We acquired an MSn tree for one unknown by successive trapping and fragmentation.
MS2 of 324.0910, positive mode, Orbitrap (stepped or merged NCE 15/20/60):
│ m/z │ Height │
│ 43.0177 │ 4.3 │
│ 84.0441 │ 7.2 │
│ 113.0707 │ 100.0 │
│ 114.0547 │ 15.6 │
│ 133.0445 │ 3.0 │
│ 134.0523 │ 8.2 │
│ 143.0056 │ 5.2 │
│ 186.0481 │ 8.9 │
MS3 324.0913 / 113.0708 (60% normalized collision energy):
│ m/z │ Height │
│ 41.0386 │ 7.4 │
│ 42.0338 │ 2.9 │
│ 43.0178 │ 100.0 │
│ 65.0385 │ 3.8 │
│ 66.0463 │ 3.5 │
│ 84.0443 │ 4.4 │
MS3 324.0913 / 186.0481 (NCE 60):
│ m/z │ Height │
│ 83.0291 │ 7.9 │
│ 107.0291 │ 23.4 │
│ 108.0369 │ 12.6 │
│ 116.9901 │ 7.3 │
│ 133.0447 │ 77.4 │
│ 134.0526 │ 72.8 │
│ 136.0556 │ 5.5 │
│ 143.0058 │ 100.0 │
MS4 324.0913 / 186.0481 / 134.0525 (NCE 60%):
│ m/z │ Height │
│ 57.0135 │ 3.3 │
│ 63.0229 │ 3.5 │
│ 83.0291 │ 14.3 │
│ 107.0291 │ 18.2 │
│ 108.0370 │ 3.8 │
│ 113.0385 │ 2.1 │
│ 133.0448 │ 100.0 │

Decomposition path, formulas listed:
C15H16ClFN3O2+, minus C10H7ClFNO gives C5H9N2O+
C15H16ClFN3O2+, minus C6H6N2O2 gives C9H10ClFN+, minus ClH3N gives C9H7F+
Q: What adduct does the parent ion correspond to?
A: [M+H]+
Q: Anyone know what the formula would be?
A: C15H15ClFN3O2
Q: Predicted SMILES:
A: c1cc(C2CC2NC(=O)NCc2cc(C)on2)cc(F)c1Cl
